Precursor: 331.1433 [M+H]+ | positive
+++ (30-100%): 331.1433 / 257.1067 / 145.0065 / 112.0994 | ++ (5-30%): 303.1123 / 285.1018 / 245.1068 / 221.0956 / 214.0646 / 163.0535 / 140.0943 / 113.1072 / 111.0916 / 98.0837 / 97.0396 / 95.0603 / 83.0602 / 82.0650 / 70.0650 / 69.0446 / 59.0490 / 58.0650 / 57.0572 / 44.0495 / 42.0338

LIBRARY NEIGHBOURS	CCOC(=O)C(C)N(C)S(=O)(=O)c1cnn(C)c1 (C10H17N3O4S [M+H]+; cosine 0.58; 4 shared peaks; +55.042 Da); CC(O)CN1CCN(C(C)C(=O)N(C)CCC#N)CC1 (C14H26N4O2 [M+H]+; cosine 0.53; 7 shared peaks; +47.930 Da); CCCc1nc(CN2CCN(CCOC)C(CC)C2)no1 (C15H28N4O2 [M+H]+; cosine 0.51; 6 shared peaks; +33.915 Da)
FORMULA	C13H22N4O4S
FRAGMENTS	257.1067 C10H17N4O2S+, 145.0065 C4H5N2O2S+, 112.0994 C6H12N2+
SMILES	CCOCC(=O)N1CCCN(S(=O)(=O)c2cnn(C)c2)CC1
INSTRUMENT	Orbitrap ID-X, MSn scans merged into one pseudo-MS2
COLLISION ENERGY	merged NCE 20/30/40/60
